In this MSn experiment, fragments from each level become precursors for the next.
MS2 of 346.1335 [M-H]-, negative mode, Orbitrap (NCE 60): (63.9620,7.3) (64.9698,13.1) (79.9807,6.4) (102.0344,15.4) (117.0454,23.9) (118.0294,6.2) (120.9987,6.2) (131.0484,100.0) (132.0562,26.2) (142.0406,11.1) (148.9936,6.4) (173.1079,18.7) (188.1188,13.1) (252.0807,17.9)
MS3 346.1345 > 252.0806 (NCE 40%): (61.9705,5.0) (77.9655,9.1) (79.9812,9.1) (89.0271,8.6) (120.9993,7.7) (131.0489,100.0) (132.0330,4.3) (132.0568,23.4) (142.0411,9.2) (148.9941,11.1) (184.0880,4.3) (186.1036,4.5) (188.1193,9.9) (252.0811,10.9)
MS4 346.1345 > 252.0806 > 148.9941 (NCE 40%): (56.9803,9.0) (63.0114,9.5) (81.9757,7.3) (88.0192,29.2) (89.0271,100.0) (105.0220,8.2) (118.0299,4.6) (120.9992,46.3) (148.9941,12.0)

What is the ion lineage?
C16H20N5O2S- -(C5H6N2)-> C11H14N3O2S- -(C4H11N2O)-> C7H3NOS-
- Which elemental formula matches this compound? C16H21N5O2S
- Which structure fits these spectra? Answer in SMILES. n1cc(CCNS(=O)(=O)c2ccc(C#N)cc2NCCCC)c[nH]1
